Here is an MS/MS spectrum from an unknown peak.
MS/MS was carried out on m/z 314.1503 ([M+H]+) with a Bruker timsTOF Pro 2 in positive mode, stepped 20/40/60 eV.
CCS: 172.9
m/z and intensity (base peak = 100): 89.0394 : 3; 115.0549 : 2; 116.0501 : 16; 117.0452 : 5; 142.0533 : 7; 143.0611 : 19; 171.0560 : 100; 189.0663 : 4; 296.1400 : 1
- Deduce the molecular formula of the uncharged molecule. C17H19N3O3
- Report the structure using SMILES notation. CC(CN(C(=O)c1ccc(-n2cccn2)cc1)C1CC1)C(=O)O
